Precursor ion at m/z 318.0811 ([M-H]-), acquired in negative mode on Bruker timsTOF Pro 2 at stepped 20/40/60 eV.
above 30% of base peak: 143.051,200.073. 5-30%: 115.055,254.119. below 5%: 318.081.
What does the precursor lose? O2S (sulfur dioxide) to 254.119
Determine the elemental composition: C16H17NO4S
Assigned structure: CN(C(=O)c1cc2ccccc2cc1O)C1CCS(=O)(=O)C1
